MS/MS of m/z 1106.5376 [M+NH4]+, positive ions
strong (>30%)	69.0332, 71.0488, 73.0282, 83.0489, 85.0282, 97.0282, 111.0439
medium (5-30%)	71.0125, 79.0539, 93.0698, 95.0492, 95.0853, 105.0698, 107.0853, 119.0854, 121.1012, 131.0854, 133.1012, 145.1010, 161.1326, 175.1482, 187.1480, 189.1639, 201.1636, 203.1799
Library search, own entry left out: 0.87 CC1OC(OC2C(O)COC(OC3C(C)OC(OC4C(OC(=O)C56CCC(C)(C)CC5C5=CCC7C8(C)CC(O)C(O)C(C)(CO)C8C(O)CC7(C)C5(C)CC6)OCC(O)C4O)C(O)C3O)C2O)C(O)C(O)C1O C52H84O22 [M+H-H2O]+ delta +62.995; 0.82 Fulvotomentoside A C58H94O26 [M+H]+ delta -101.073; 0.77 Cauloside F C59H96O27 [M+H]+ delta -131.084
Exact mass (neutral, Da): 1088.5040
Suggest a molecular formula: C52H80O24
Fragment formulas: 97.0282 C5H5O2+, 85.0282 C4H5O2+, 69.0332 C4H5O+
What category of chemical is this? Terpene glycosides
Biosynthetic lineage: Terpenoids > Triterpenoids
2D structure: CC1OC(OC2C(OC(=O)C34CCC(C)(C)CC3C3=CCC5C6(C)CC(O)C(OC7OC(C(=O)O)C(O)C(O)C7O)C(C)(C(=O)O)C6CCC5(C)C3(C)CC4)OCC(O)C2O)C(O)C(O)C1OC1OCC(O)C(O)C1O
Identify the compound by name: 3-GluA-28-Xyl(1-4)Rha(1-2)Ara Medicagenic acid (NMR)
Literature-reported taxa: Medicago truncatula, Medicago sativa, Medicago citrina
Which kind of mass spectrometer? Orbitrap ID-X
Which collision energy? 60% (normalized)
